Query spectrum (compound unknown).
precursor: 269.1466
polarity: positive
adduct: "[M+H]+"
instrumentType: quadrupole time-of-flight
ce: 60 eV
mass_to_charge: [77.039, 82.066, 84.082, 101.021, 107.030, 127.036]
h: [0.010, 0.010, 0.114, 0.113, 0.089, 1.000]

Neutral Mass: 268.1387
Precursor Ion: C14H19F2N2O+
Fragments: 127.036 C7H5F2+; 84.082 C5H10N+
Formula: C14H18F2N2O
Rdbe: 6
Groups: amide; secondary amine; benzene ring; pyrrolidine; aryl fluoride
Name: 2-(2,5-difluorophenyl)-1-{2-[(methylamino)methyl]pyrrolidin-1-yl}ethan-1-one
Smiles: CNCC1CCCN1C(=O)Cc1cc(F)ccc1F
